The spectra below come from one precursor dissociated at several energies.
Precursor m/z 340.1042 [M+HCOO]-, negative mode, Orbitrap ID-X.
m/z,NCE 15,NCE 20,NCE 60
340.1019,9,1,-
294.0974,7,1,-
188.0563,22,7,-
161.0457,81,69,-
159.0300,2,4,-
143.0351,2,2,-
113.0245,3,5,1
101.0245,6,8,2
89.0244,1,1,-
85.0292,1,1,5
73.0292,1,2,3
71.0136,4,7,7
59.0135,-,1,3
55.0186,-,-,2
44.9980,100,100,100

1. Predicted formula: C14H17NO6
2. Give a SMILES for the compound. N#CC(OC1OC(CO)C(O)C(O)C1O)c1ccccc1
3. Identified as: Prulaurasin
